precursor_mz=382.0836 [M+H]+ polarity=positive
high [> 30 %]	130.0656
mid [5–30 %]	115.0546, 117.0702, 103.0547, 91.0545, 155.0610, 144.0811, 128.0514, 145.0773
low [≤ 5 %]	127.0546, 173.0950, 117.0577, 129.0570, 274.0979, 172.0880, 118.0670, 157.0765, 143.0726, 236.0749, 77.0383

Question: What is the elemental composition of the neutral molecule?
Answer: C17H14F3N3O2S
Question: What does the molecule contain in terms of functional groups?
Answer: sulfonamide, benzene ring, pyrazole, trifluoromethyl
Question: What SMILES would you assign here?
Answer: Cc1ccccc1-c1cc(NS(=O)(=O)c2ccccc2C(F)(F)F)[nH]n1
Question: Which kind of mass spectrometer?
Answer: Bruker timsTOF Pro 2
Question: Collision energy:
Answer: 60 eV
Question: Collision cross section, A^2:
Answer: 183.1
